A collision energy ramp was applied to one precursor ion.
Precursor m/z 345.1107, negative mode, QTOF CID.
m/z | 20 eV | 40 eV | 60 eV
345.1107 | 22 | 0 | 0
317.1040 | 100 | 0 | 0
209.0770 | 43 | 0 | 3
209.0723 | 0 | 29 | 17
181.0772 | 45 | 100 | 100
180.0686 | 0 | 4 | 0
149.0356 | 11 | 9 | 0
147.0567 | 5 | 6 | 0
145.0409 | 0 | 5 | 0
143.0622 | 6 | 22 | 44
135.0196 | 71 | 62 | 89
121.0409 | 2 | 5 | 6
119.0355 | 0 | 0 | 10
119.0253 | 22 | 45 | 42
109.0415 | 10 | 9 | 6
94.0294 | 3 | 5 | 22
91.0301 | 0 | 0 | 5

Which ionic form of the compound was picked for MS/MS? [M-H]-. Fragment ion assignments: 135.0196 C6H3N2O2-; 119.0253 C6H3N2O-; 94.0294 C5H4NO-. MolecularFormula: C18H14N6O2. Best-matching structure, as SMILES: c1cc(-n2nnc(C(=O)Nc3ncccc3O)c2C)c2cccnc2c1. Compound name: N-(3-hydroxypyridin-2-yl)-5-methyl-1-(quinolin-5-yl)-1H-1,2,3-triazole-4-carboxamide.
